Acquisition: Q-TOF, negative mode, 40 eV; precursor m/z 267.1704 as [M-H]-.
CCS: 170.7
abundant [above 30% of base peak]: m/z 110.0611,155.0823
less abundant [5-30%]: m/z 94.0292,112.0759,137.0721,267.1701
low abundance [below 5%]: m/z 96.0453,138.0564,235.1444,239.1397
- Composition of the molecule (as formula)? C14H24N2O3
- What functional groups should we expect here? amide; lactam; methoxy
- What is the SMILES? COC1(CCNC(=O)C2CC(C)CC(=O)N2)CCC1
- Exam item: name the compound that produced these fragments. (2S,4S)-N-[2-(1-methoxycyclobutyl)ethyl]-4-methyl-6-oxopiperidine-2-carboxamide
